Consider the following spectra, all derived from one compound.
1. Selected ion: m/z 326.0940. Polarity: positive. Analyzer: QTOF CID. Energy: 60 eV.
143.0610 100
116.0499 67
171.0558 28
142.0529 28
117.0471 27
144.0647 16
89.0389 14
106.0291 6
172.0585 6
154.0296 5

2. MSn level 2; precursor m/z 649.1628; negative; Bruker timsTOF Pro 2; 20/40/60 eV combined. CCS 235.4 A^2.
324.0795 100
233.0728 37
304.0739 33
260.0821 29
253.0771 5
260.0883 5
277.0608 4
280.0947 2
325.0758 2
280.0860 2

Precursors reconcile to 325.0867 from 326.0940 as [M+H]+; 325.0850 from 649.1628 as [2M-H]-.
Which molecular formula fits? C17H12FN3O3
What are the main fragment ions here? from the [2M-H]- precursor, 324.0795 C17H11FN3O3-; 260.0821 C16H10N3O-
Top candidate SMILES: c1cc(C(=O)Nc2cc(C(=O)O)ccc2F)cc(-n2cccn2)c1
